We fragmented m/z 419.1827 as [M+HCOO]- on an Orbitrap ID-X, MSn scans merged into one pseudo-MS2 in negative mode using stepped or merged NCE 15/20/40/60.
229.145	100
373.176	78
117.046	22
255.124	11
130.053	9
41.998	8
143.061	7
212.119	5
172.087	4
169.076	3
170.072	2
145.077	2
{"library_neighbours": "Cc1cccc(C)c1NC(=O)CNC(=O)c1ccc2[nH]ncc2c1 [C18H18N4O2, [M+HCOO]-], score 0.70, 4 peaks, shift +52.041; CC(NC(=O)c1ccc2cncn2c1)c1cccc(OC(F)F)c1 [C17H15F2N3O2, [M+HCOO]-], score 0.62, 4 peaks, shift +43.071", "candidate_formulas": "C26H24F2 (-0.3 ppm), C21H22N6O (-2.7 ppm), C14H27N6O4P (+3.6 ppm); 37 CHNOPSFCl formulas within 5 ppm", "formula": "C21H22N6O", "class": "N-phenylureas", "smiles": "CN1CCC(NC(=O)Nc2ccc(C#N)cc2)CC1c1nc2ccccc2[nH]1", "name": "Glasdegib"}
